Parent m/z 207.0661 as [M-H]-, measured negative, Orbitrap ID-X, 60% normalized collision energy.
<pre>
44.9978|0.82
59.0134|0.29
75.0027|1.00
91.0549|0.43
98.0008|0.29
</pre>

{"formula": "C11H12O4", "precursor_ion": "C11H11O4-", "class": "Phenylpropanoic acids", "smiles": "O=C(O)CC(Cc1ccccc1)C(=O)O", "name": "2-benzylsuccinic acid"}
